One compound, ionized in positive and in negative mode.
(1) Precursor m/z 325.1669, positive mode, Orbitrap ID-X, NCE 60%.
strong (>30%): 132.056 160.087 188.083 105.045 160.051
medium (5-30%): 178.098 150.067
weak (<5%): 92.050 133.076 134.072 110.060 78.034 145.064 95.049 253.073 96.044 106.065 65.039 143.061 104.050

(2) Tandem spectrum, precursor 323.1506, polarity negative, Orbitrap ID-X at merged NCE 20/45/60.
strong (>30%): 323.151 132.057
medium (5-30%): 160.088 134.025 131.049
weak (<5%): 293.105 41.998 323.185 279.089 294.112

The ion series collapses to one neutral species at 324.1596 from 325.1669 as [M+H]+, 324.1579 from 323.1506 as [M-H]-.
FORMULA	C18H20N4O2
FRAGMENTS	from the [M+H]+ precursor, 188.083 C10H10N3O+; 160.087 C9H10N3+; 160.051 C8H6N3O+; 132.056 C7H6N3+; 92.050 C6H6N+
SMILES	CCOc1cccc(NC(=O)c2cc3cnn(CC)c3nc2C)c1
